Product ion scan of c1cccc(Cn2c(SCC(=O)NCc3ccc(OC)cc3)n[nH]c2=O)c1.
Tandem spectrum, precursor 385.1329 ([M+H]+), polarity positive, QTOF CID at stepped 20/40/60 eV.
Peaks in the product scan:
Peak | m/z | Intensität
1 | 77.0398 | 3.1
2 | 91.0553 | 29.0
3 | 121.0657 | 100.0
4 | 211.1125 | 3.5
5 | 248.0494 | 9.3
6 | 277.0763 | 11.0
7 | 385.1341 | 10.0
CCS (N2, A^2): 197.1
